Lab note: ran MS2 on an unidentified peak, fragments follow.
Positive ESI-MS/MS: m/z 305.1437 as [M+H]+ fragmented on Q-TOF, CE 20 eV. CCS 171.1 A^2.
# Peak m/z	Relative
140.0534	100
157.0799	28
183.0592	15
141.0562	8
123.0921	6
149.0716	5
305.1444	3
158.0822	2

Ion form [M+H]+; neutral M computed as 305.1437 - 1.0073 = 304.1364.
The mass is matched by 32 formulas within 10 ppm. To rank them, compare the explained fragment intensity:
C12H21FN4O2S -1.6 ppm, 94%
C15H20N4OS +2.1 ppm, 94%
C13H25N2O2PS -3.3 ppm, 94%
C14H25ClN2OS -3.9 ppm, 91%
C12H24N4OS2 -9.0 ppm, 91%
Result: C15H20N4OS (+2.1 ppm, RDBE 8). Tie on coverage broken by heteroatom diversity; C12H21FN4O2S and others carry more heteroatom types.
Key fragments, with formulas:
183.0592 C8H11N2OS+, loss of C7H10N2
157.0799 C7H13N2S+, loss of C8H8N2O
149.0716 C8H9N2O+, loss of C7H12N2S
140.0534 C7H10NS+, loss of C8H11N3O
123.0921 C7H11N2+, loss of C8H10N2OS
Substructure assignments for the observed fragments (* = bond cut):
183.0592 *C(=O)NC(CC)c1nc(C)cs1
157.0799 *NC(CC)c1nc(C)cs1
149.0716 *C(=O)NC(C)c1ccncc1
140.0534 *C(CC)c1nc(C)cs1
Correct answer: CCC(NC(=O)NC(C)c1ccncc1)c1nc(C)cs1 with formula C15H20N4OS
